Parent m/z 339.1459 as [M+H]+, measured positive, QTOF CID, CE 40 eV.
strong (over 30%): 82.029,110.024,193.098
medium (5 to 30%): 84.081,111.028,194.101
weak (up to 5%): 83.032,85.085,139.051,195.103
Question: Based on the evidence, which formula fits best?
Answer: C18H18N4O3
Question: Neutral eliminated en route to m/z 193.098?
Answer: C8H6N2O
Question: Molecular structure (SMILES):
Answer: Cc1cc(C(=O)N2CCCCC2c2nc(-c3ccccc3)no2)on1
Question: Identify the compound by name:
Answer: 1-(3-methyl-1,2-oxazole-5-carbonyl)-2-(3-phenyl-1,2,4-oxadiazol-5-yl)piperidine
